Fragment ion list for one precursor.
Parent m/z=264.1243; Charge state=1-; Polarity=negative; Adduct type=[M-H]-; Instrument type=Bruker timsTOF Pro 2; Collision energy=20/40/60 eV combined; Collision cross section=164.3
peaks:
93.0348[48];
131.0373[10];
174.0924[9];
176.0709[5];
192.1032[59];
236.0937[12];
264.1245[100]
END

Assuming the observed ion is [M-H]-, M is 264.1243 + 1.0073 = 265.1316 Da.
Even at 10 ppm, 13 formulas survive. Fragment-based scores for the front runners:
C14H19NO4 +0.6 ppm, 100%
C7H16FN7O3 +6.5 ppm, 100%
C12H16FN5O -8.7 ppm, 100%
Candidate C14H19NO4 preferred (+0.6 ppm, RDBE 6); candidates such as C7H16FN7O3 achieve the same coverage only with more heteroatom kinds.
Subformula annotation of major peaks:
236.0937 C12H14NO4-, loss of ethylene (C2H4)
192.1032 C11H14NO2-, loss of C3H4O2
176.0709 C10H10NO2-, loss of C4H8O2
174.0924 C11H12NO-, loss of C3H6O3
131.0373 C8H5NO-, loss of C6H13O3
93.0348 C6H5O-, loss of C8H13NO3
Observed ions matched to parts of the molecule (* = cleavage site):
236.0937 *Oc1ccccc1C(=O)NC(C(=O)O)C(C)C
192.1032 *Oc1ccccc1C(=O)NC(*)C(C)C
176.0709 *C(*)NC(=O)c1ccccc1OCC
174.0924 *c1ccccc1C(=O)NC(*)C(C)C
The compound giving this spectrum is 2-[(2-ethoxyphenyl)formamido]-3-methylbutanoic acid, C14H19NO4, SMILES CCOc1ccccc1C(=O)NC(C(=O)O)C(C)C.
